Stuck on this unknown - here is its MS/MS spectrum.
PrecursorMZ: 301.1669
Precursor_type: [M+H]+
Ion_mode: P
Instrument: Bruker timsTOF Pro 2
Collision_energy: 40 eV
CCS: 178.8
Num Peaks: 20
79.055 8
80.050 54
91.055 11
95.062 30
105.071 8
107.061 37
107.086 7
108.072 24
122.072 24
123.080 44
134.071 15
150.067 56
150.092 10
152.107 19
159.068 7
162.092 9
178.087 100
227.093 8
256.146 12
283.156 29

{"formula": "C16H20N4O2", "name": "5,5-dimethyl-N-[(6-methylpyrimidin-4-yl)methyl]-4,5,6,7-tetrahydro-1,2-benzoxazole-3-carboxamide", "smiles": "c1(C(=O)NCc2cc(C)ncn2)noc2c1CC(C)(C)CC2"}
